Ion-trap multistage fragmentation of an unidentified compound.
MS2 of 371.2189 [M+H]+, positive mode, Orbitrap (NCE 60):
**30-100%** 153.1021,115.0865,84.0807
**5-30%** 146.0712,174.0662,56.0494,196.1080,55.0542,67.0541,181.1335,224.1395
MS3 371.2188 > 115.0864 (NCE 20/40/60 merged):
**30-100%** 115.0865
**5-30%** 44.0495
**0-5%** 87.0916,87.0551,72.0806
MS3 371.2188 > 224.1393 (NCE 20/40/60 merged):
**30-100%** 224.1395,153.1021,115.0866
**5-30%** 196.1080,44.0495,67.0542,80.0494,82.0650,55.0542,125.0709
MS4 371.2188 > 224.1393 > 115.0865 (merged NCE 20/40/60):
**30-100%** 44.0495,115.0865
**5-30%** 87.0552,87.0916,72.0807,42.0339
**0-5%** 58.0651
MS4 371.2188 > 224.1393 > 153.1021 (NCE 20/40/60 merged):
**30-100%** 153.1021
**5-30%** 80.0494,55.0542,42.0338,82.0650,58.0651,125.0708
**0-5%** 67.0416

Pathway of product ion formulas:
C19H27N6O2+ -(C14H16N4O)-> C5H11N2O+
C19H27N6O2+ -(C8H9N3)-> C11H18N3O2+ -(C6H7NO)-> C5H11N2O+
C19H27N6O2+ -(C8H9N3)-> C11H18N3O2+ -(C3H5NO)-> C8H13N2O+
formula: C19H26N6O2
smiles: C1(=O)N(CC)CCN1C1CCN(C(=O)Nc2ccc(C)c3cn[nH]c23)CC1
